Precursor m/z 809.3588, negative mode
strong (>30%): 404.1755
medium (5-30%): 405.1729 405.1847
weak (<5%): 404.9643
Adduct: [2M-H]-
Neutral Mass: 405.1835
Formula: C19H27N5O3S
Instrument: Bruker timsTOF Pro 2
Collision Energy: 20 eV
Ccs: 275.5
